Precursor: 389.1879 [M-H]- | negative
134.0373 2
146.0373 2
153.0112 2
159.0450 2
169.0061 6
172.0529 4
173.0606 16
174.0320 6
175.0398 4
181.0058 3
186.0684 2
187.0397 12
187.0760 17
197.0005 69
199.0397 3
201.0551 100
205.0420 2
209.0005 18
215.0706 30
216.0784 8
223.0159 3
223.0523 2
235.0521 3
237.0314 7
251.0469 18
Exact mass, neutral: 390.1962. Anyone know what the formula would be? C23H31ClO3. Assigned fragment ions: 251.0469 C13H12ClO3-; 216.0784 C13H12O3-; 215.0706 C13H11O3-; 201.0551 C12H9O3-; 197.0005 C9H6ClO3-; 187.0760 C12H11O2-; 187.0397 C11H7O3-; 173.0606 C11H9O2-. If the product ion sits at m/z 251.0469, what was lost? C10H18. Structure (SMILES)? CC(C)=CCCC(C)=CCCC(C)=CCc1c(O)c(Cl)c(C)c(C=O)c1O. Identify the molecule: Ilicicolin A. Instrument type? Orbitrap ID-X. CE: 60% (normalized).
